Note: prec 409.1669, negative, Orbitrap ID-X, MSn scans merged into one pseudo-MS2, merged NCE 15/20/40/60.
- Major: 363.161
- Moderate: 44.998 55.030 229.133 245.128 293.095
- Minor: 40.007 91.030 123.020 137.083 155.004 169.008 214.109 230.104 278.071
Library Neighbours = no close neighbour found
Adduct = [M+HCOO]-
Candidate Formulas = C11H27F2N4O5P (0.0 ppm), C11H27F3N6S2 (-1.0 ppm), C16H24N6O2S (+1.5 ppm); 33 CHNOPSFCl formulas within 5 ppm
Formula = C16H24N6O2S
Neutral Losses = CH2O2 (formic acid from the adduct) to 363.161
Groups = sulfonamide, pyridine, pyrrolidine
Smiles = CC(C)c1nnc(CNc2ccc(S(=O)(=O)N3CCCC3)cn2)n1C
